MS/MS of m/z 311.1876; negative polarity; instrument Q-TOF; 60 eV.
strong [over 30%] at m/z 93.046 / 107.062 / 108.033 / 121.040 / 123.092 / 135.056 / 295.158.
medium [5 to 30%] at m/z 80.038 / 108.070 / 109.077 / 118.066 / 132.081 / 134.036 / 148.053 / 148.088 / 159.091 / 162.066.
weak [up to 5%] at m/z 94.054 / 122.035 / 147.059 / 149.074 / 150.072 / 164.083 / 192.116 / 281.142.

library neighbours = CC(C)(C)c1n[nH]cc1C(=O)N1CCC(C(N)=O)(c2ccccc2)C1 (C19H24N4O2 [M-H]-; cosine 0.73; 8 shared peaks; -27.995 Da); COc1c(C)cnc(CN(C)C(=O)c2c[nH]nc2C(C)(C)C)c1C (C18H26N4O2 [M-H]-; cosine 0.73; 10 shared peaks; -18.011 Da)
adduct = [M-H]-
candidate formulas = C18H24N4O (-0.4 ppm), C13H24F4N4 (+3.7 ppm), C13H30FN2O3P (-9.4 ppm); 21 CHNOPSFCl formulas within 10 ppm
formula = C18H24N4O
smiles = CC(C)(C)c1n[nH]cc1C(=O)N1CCCC(c2ccccn2)C1
